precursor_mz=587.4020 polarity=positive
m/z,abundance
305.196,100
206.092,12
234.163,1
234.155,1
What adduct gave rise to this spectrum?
[2M+Na]+
Identify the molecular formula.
C14H26N4O2
What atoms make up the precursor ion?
C28H52N8NaO4+
For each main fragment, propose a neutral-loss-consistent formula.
206.092 C10H12N3O2+
Inferred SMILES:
C=C(C)CN(CC)C(=O)NC1CCN(C(=O)NCC)C1
Instrument:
Bruker timsTOF Pro 2
Collision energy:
20/40/60 eV combined
CCS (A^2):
239.2
